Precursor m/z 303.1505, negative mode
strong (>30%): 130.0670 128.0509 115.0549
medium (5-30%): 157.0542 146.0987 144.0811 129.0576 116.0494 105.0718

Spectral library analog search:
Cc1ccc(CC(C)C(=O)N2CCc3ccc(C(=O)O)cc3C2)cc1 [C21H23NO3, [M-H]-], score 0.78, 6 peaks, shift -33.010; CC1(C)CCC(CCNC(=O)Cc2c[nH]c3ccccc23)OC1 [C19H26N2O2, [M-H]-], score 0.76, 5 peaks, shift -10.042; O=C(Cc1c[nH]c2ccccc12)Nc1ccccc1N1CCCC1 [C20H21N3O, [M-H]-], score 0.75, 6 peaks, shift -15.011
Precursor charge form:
[M-H]-
Composition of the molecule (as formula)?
C20H20N2O
Best-matching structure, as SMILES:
CN(C(=O)Cc1c[nH]c2ccccc12)C1Cc2ccccc2C1
Compound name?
N-(2,3-dihydro-1H-inden-2-yl)-2-(1H-indol-3-yl)-N-methylacetamide
MS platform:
Bruker timsTOF Pro 2
CE:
60 eV
Collision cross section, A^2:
174.7
